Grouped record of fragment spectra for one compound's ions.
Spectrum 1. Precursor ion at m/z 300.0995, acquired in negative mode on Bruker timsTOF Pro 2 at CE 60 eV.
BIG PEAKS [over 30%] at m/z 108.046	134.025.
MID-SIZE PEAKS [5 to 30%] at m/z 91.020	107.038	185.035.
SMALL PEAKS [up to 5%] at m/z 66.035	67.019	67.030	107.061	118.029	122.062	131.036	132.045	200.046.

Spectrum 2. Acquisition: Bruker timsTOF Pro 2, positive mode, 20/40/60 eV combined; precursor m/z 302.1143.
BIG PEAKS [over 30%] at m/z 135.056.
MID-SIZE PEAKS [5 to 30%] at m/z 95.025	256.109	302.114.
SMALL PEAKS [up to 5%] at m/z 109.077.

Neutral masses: 301.1068 from 300.0995 as [M-H]-, 301.1070 from 302.1143 as [M+H]+.
FORMULA: C15H15N3O4
FRAGMENTS: from the [M-H]- precursor, 185.035 C10H5N2O2-, 134.025 C7H4NO2-, 108.046 C6H6NO-, 107.038 C6H5NO-, 91.020 C6H3O-
SMILES: O=C(O)COc1cccc(NC(=O)c2cnn(C3CC3)c2)c1
